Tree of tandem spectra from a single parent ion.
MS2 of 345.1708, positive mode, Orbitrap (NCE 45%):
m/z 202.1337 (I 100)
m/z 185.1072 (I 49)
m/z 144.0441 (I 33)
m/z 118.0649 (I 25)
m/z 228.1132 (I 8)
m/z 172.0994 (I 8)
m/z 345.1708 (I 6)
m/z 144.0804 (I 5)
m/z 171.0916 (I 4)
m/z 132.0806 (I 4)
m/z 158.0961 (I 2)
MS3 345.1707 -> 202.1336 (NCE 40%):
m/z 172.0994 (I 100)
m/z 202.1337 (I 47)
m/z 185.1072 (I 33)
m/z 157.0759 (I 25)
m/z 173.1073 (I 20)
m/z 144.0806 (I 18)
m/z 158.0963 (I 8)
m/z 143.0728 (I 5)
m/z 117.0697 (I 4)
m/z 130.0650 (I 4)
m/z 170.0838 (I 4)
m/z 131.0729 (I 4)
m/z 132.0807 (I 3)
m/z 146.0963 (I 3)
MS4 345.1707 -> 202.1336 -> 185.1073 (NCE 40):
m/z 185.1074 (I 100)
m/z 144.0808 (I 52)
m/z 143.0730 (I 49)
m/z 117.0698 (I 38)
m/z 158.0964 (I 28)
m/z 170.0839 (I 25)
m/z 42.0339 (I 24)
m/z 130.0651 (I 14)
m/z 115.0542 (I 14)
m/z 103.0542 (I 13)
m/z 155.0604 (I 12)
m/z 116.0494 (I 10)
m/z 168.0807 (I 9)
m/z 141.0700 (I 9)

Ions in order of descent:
C21H21N4O+ -(C9H5NO)-> C12H16N3+ -(H3N)-> C12H13N2+
ADDUCT	[M+H]+
FORMULA	C21H20N4O
SMILES	Cn1nccc1-c1ccc(CCNC(=O)c2cc3ccccc3[nH]2)cc1
NAME	N-{2-[4-(1-methyl-1H-pyrazol-5-yl)phenyl]ethyl}-1H-indole-2-carboxamide
